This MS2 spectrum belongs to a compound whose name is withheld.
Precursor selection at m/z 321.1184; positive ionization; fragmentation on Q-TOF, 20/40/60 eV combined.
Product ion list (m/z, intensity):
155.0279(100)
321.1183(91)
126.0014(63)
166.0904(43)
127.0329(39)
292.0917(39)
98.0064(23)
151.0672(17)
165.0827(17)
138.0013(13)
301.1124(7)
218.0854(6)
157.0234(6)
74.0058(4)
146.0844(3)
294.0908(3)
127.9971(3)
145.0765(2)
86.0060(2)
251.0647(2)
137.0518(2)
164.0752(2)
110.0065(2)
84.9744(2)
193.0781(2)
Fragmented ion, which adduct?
[M+H]+
Elemental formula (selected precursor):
C15H18FN4OS+
What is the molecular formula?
C15H17FN4OS
Sum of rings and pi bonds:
9
Anyone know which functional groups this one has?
amide; primary amine; aniline nitrogen; benzene ring; thiazole; aryl fluoride
Translate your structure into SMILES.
c12ccc(F)cc1N(C)CCN2C(=O)c1csc(CCN)n1
